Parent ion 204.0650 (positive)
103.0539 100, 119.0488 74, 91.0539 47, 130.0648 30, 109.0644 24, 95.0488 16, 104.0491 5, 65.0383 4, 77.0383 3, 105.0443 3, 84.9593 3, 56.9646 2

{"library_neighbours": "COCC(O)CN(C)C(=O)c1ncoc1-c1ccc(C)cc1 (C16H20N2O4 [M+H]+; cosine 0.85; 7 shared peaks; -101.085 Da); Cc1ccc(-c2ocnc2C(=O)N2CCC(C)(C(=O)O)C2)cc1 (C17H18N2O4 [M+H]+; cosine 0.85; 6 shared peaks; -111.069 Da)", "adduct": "[M+H]+", "formula": "C11H9NO3", "fragments": "130.0648 C9H8N+; 91.0539 C7H7+; 77.0383 C6H5+", "groups": "carboxylic acid; benzene ring", "smiles": "Cc1ccc(-c2ocnc2C(=O)O)cc1", "instrument": "Orbitrap ID-X", "collision_energy": "NCE 60"}
